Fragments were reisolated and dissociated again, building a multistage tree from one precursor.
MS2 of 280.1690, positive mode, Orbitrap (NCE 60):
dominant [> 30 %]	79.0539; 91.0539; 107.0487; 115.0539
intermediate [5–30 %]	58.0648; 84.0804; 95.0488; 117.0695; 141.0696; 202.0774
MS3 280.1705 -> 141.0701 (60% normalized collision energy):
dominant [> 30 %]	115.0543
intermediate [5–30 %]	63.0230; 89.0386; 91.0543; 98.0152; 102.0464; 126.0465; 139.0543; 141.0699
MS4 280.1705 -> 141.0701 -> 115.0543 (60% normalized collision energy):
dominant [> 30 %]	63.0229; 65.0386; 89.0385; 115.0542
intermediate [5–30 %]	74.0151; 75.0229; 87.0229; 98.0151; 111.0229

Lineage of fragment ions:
C19H22NO+ -(C8H13NO)-> C11H9+ -(C2H2)-> C9H7+
Ionization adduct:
[M+H]+
Top-ranked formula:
C19H21NO
Compound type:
Benzoxepines / Dibenzoxepines
So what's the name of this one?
doxepin
Report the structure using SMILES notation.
CN(C)CCC=C1c2ccccc2COc2ccccc21
